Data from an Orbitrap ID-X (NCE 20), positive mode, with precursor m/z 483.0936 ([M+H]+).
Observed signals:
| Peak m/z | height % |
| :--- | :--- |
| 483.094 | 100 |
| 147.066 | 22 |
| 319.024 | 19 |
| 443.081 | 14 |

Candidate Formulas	C23H14ClF3N6O (-1.3 ppm), C19H25Cl2FN2O5S (+3.7 ppm), C14H16F2N6O11 (+3.8 ppm); 247 CHNOPSFCl formulas within 5 ppm
Formula	C23H14ClF3N6O
Fragments	443.081 C23H13ClFN6O+, 319.024 C16H7ClF3N2+, 147.066 C7H7N4+
Groups	benzene ring, pyridine, pyrimidine, trifluoromethyl, aryl chloride
Smiles	[O-][n+]1cccc(-c2nc3c(Cl)cccc3cc2C(Nc2ncnc3cccnc23)C(F)(F)F)c1
Name	Seletalisib
